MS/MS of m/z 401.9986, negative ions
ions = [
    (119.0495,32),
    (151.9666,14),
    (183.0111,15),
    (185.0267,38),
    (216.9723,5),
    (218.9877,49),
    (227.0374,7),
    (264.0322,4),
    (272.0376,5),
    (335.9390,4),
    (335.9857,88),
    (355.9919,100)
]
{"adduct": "[M+HCOO]-", "candidate_formulas": "C12H14Cl2FNO4S (-0.2 ppm), C16H2F3N3O4 (+1.8 ppm), C11H13Cl2NO8 (-4.0 ppm), C12H6F6NO3P (+4.1 ppm), C7H8ClF4N3O7 (+4.8 ppm); 71 CHNOPSFCl formulas within 5 ppm", "formula": "C12H14Cl2FNO4S", "fragments": "355.9919 C12H13Cl2FNO4S-, 227.0374 C10H11O4S-", "class": "Benzene and substituted derivatives / Benzenesulfonyl compounds", "name": "Florfenicol", "smiles": "c1cc(S(C)(=O)=O)ccc1C(O)C(CF)NC(=O)C(Cl)Cl", "instrument": "Orbitrap ID-X", "collision_energy": "NCE 20"}
